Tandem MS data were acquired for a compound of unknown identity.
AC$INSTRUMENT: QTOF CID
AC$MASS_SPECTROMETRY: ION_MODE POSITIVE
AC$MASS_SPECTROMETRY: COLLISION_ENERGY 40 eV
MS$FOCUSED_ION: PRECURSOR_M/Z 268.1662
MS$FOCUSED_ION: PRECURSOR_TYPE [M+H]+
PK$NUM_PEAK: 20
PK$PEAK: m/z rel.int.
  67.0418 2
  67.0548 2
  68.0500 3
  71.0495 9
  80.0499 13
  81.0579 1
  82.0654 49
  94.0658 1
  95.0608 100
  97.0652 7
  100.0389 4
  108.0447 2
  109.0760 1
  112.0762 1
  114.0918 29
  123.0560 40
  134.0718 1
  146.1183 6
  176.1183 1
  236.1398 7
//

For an [M+H]+ ion, the uncharged species has mass 268.1662 - 1.0073 = 267.1589 Da.
The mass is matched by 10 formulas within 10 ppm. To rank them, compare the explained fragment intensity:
C13H21N3O3 +2.4 ppm, 98%
C11H18FN7 -6.9 ppm, 62%
C7H22N7O2P +6.2 ppm, 44%
C11H23F2N3S +3.2 ppm, 21%
C13H21F4N -7.8 ppm, 21%
Evidence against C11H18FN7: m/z 123.0560 is matched only by C6H7N2O+ from C13H21N3O3.
Since C13H21N3O3 explains more fragment intensity than any rival, it was chosen (+2.4 ppm, RDBE 5).
Going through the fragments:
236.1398 C12H18N3O2+, loss of methanol (CH4O)
123.0560 C6H7N2O+, loss of C7H15NO2
114.0918 C6H12NO+, loss of C7H10N2O2
95.0608 C5H7N2+, loss of C8H15NO3
82.0654 C5H8N+, loss of C8H14N2O3
80.0499 C5H6N+, loss of C8H16N2O3
71.0495 C4H7O+, loss of C9H15N3O2
The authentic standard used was 1-[(2S,4R)-4-methoxy-2-(methoxymethyl)pyrrolidin-1-yl]-2-(1-methyl-1H-pyrazol-5-yl)ethan-1-one, C13H21N3O3, SMILES COCC1CC(OC)CN1C(=O)Cc1ccnn1C.
